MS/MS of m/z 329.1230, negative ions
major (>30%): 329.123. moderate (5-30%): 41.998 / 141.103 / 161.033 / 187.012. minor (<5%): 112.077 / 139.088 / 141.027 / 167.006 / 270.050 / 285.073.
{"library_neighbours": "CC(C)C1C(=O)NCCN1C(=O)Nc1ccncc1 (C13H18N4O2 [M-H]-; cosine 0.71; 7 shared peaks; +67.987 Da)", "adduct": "[M-H]-", "neutral_mass": "330.1304", "candidate_formulas": "C14H17F3N4O2 (-0.3 ppm), C10H23ClN4O6 (-1.0 ppm), C15H22O8 (-3.6 ppm); 29 CHNOPSFCl formulas within 5 ppm", "formula": "C14H17F3N4O2", "diagnostic_ions": "41.998 = cyanate", "groups": "lactam, urea, pyridine, piperazine, trifluoromethyl", "smiles": "CC(C)C1C(=O)NCCN1C(=O)Nc1ccc(C(F)(F)F)nc1", "instrument": "Orbitrap ID-X", "collision_energy": "NCE 20/45/60 merged"}
